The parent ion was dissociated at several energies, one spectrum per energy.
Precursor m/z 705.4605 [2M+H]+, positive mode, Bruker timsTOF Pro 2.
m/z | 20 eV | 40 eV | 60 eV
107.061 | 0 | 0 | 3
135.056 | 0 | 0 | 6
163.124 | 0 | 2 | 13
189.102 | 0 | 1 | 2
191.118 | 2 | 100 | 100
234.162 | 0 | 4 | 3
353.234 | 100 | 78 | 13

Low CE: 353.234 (C21H29N4O+) most intense. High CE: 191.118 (C11H15N2O+) most intense.
Question: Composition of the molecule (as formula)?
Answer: C21H28N4O
Question: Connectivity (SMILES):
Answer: CC(C)Cn1ncc(C(=O)N2CCN(C)c3ccccc3C2)c1C1CC1
